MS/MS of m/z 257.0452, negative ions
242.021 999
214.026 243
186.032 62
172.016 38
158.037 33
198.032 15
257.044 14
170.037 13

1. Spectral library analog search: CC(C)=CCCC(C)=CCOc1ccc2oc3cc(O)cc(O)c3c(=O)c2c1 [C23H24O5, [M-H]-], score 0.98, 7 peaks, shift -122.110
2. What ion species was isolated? [M-H]-
3. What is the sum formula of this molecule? C14H10O5
4. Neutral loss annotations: CH3 (a methyl radical) to 242.021
5. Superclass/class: Organoheterocyclic compounds > Benzopyrans > 1-benzopyrans
6. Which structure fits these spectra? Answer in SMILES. COc1cc(O)cc2oc3cc(O)ccc3c(=O)c12
7. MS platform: Orbitrap ID-X
8. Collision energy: NCE 45
